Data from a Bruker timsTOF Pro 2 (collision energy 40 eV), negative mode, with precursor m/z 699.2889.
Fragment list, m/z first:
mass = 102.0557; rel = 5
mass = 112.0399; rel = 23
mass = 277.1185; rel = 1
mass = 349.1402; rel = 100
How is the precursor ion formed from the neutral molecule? [2M-H]-. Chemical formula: C17H22N2O6. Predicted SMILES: O=C(O)CCN(C)C(=O)C1CC(=O)N(c2cc(OC)cc(OC)c2)C1.
